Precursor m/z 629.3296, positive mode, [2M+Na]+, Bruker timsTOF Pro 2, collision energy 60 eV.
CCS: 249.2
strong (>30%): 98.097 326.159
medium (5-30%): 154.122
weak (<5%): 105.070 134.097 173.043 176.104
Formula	C15H21N5O2
Groups	amide; pyrazole
Smiles	CCC(=O)N1CCCCCC1c1noc(-c2cnn(C)c2)n1
